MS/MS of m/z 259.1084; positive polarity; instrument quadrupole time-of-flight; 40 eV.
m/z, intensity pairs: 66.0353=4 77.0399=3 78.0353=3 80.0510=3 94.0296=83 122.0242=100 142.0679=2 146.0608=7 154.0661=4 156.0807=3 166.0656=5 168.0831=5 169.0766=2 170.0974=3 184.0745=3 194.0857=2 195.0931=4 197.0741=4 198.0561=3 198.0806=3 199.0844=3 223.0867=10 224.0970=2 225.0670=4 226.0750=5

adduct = [M+H]+
formula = C14H14N2O3
smiles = c1(C)ccc(CO)cc1NC(=O)c1cc[nH]c(=O)c1
